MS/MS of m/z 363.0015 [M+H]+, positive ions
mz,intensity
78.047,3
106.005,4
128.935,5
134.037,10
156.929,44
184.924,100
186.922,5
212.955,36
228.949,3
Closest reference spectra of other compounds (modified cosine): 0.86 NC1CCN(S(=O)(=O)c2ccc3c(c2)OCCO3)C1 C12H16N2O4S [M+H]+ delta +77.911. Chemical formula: C12H15BrN2O4S. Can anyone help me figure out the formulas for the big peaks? 212.955 C8H6BrO2+; 184.924 C6H2BrO2+; 156.929 C5H2BrO+; 134.037 C8H6O2+. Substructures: primary amine, sulfonamide, benzene ring, pyrrolidine, aryl bromide. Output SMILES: c1(S(=O)(=O)N2CCC(N)C2)cc2c(cc1Br)OCCO2. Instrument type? Bruker timsTOF Pro 2. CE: 60 eV. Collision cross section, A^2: 173.2.
